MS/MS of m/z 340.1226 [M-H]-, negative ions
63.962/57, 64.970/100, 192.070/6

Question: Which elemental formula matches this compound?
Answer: C16H23NO5S
Question: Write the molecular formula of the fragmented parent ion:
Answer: C16H22NO5S-
Question: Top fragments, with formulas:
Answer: 192.070 C7H14NO3S-; 64.970 HO2S-; 63.962 O2S-
Question: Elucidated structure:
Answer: Cc1cc(C(=O)O)cc(S(=O)(=O)N(C)CC2CCCOC2)c1C
Question: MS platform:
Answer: Orbitrap ID-X
Question: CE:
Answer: 60% (normalized)
